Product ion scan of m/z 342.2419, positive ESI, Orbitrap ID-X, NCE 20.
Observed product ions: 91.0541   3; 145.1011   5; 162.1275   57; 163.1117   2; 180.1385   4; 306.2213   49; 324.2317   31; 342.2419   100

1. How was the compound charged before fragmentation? [M+H]+
2. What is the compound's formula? C22H31NO2
3. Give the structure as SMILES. CCCC(NC(CCC)C(O)c1ccccc1)C(O)c1ccccc1
